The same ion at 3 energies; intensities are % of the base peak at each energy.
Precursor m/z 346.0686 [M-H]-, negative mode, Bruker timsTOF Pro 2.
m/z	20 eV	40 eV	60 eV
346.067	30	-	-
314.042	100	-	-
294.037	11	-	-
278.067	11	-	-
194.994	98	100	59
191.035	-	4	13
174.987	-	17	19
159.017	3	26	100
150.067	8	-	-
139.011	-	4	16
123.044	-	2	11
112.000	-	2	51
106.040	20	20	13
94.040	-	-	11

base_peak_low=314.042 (C12H8ClF3N5-); base_peak_high=159.017 (C6H2F3N2-)
What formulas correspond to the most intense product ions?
314.042 C12H8ClF3N5-; 278.067 C12H7F3N5-; 194.994 C6H3ClF3N2-; 174.987 C6H2ClF2N2-; 159.017 C6H2F3N2-; 139.011 C6HF2N2-; 106.040 C5H4N3-; 94.040 C4H4N3-
Top-ranked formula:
C13H13ClF3N5O
Assigned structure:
COC1CC(c2ncn[nH]2)N(c2ncc(C(F)(F)F)cc2Cl)C1
What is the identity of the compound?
3-chloro-2-[(2S,4R)-4-methoxy-2-(1H-1,2,4-triazol-5-yl)pyrrolidin-1-yl]-5-(trifluoromethyl)pyridine
